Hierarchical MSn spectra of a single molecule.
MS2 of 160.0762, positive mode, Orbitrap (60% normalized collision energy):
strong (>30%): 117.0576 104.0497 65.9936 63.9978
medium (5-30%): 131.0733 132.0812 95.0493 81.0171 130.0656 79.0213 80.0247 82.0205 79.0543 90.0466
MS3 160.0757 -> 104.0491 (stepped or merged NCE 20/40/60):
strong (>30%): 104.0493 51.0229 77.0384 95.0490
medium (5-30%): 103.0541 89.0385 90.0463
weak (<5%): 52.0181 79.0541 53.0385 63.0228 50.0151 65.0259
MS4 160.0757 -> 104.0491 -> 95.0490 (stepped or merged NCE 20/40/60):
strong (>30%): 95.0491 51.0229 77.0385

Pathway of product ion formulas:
C10H10NO+ -(C3H4O)-> C7H6N+
adduct	[M+H-H2O]+
formula	C10H11NO2
smiles	O=C(O)c1ccc2c(c1)CCCN2
